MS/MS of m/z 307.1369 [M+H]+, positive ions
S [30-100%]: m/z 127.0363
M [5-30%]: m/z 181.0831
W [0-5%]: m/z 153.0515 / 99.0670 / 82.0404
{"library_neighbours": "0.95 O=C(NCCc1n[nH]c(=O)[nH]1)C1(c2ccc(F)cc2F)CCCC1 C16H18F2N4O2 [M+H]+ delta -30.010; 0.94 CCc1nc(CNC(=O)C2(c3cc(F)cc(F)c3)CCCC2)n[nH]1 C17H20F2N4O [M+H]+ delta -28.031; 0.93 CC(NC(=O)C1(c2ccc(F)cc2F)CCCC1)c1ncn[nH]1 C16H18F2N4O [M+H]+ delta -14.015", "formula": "C15H16F2N4O", "precursor_ion": "C15H17F2N4O+", "smiles": "O=C(NCc1nnc[nH]1)C1(c2ccc(F)cc2F)CCCC1", "name": "1-(2,4-difluorophenyl)-N-[(4H-1,2,4-triazol-3-yl)methyl]cyclopentane-1-carboxamide", "instrument": "Bruker timsTOF Pro 2", "collision_energy": "40 eV", "ccs": "171.2"}
